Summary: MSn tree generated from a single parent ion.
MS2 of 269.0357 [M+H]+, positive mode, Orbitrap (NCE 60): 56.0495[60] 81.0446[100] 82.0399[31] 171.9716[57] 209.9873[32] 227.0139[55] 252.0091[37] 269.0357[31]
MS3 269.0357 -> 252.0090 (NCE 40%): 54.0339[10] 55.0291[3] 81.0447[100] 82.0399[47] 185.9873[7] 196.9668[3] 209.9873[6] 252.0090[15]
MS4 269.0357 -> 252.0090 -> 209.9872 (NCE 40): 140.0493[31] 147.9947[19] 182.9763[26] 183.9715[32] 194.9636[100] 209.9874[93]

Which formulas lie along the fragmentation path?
C11H11Cl2N4+ -(H3N)-> C11H8Cl2N3+ -(CH2N2)-> C10H6Cl2N+
Formula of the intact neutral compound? C11H10Cl2N4. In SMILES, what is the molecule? CNc1cc(-c2cccc(Cl)c2Cl)nc(N)n1.
